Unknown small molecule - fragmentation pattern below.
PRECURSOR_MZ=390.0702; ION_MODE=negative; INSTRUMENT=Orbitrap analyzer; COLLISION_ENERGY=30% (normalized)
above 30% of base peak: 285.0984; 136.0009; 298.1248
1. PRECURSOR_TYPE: [M-H]-
2. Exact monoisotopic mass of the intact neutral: 391.0773
3. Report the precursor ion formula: C16H16N5O3S2-
4. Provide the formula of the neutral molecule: C16H17N5O3S2
5. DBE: 11
6. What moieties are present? amide; methoxy; thioether; benzene ring
7. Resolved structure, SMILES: COc1ccccc1-c1noc(CCCC(=O)Nc2nnc(SC)s2)n1
